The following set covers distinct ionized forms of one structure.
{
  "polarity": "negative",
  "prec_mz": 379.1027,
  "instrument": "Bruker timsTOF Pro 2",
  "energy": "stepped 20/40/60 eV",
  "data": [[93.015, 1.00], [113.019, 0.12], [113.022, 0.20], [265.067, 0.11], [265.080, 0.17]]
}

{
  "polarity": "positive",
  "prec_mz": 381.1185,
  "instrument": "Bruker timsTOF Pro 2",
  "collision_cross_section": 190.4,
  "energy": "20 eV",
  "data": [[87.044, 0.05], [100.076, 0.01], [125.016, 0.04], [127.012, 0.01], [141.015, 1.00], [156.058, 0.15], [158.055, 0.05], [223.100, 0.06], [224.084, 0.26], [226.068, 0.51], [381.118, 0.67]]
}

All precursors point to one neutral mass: 380.1100 from 379.1027 as [M-H]-; 380.1112 from 381.1185 as [M+H]+.
Question: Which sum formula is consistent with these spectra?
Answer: C19H19ClF2N2O2
Question: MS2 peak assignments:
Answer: from the [M-H]- precursor, 113.022 C6H3F2-, 93.015 C6H2F-
Question: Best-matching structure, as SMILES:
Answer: CN(Cc1cccc(Cl)c1)C(=O)CCCNC(=O)c1ccc(F)cc1F
